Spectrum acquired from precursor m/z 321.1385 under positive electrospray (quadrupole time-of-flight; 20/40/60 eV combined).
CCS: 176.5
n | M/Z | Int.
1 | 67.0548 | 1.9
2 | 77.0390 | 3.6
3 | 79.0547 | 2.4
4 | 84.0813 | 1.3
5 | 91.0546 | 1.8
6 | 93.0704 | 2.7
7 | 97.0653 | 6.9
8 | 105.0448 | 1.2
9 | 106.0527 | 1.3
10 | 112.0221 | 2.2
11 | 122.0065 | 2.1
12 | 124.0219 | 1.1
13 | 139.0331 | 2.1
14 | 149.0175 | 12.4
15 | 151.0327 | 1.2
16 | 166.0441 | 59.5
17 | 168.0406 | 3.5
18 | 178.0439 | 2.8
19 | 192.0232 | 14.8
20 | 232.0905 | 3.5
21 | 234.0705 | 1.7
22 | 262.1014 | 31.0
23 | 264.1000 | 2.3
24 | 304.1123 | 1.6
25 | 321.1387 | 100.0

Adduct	[M+H]+
Fragments	262.1014 C13H16N3OS+, 166.0441 C7H8N3S+, 149.0175 C7H5N2S+, 97.0653 C6H9O+, 77.0390 C6H5+
Formula	C15H20N4O2S
Groups	amide, thiophene, pyrimidine
Name	3-({7-methylthieno[3,2-d]pyrimidin-4-yl}amino)-3-(oxan-4-yl)propanamide
Smiles	Cc1csc2c(NC(CC(N)=O)C3CCOCC3)ncnc12
